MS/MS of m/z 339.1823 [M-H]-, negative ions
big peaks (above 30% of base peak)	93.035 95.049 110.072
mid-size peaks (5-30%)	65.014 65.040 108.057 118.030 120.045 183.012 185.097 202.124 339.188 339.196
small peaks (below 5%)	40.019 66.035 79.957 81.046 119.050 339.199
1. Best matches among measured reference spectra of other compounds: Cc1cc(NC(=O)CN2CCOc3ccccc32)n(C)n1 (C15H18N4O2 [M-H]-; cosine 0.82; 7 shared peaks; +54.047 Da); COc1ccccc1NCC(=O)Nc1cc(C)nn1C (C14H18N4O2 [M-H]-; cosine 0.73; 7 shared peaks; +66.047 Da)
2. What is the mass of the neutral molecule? 340.1899
3. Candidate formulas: C19H24N4O2 (-1.0 ppm), C14H25ClN8 (+1.5 ppm), C16H30F2O3S (+3.5 ppm), C13H30Cl2N6 (-3.9 ppm); 19 CHNOPSFCl formulas within 5 ppm
4. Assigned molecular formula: C19H24N4O2
5. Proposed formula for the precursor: C19H23N4O2-
6. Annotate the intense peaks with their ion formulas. 110.072 C5H8N3-, 95.049 C4H5N3-, 93.035 C6H5O-
7. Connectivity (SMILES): Cc1cc(NC(=O)NC2CC3(CCCC3)Oc3ccccc32)n(C)n1
8. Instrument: Orbitrap ID-X, MSn scans merged into one pseudo-MS2
9. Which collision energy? stepped or merged NCE 20/30/40/45/60
